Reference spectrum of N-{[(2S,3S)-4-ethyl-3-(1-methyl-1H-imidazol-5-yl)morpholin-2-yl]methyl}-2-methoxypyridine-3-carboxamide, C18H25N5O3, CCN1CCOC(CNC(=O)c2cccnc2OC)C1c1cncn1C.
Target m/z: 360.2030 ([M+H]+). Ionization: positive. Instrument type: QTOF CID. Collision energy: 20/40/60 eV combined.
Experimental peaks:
72.0814 5 C4H10N+
78.0347 4 C5H4N+
80.0500 3 C5H6N+
83.0610 8 C4H7N2+
95.0608 5 C5H7N2+
96.0689 8 C5H8N2+
97.0763 2 C5H9N2+
98.0606 11 C5H8NO+
109.0767 9 C6H9N2+
123.0924 2 C7H11N2+
125.0716 54 C6H9N2O+
126.0918 100 C7H12NO+
136.0397 62 C7H6NO2+
137.0716 4 C7H9N2O+
196.1450 30 C10H18N3O+
208.1448 17 C11H18N3O+
264.1352 8 C13H18N3O3+
289.1299 58 C14H17N4O3+
315.1453 6 C16H19N4O3+
360.2035 66 C18H26N5O3+
